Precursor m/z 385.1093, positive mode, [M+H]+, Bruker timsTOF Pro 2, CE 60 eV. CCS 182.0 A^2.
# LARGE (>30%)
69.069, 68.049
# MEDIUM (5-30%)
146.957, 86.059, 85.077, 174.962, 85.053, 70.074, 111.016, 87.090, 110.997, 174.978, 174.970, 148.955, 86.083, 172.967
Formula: C18H22Cl2N2O3
Rdbe: 8
Groups: amide; benzene ring; piperazine; aryl chloride
Smiles: O=C(COc1ccc(Cl)c(Cl)c1)N1CCN(C(=O)C2CCCC2)CC1
